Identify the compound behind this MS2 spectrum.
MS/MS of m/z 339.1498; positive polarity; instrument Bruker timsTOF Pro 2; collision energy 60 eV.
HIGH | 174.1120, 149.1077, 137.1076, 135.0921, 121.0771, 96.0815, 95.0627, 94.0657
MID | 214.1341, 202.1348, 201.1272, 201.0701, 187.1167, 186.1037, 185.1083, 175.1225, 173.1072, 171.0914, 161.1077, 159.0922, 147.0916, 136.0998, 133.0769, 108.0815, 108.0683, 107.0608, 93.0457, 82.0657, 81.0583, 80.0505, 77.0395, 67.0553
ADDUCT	[M+H]+
FRAGMENTS	137.1076 C8H13N2+; 135.0921 C8H11N2+; 121.0771 C7H9N2+; 108.0683 C6H8N2+; 107.0608 C6H7N2+; 96.0815 C6H10N+; 94.0657 C6H8N+; 80.0505 C5H6N+
FORMULA	C15H22N4O3S
SMILES	Cn1nc2c(c1S(=O)(=O)N1CCCC3CC31C(N)=O)CCCC2
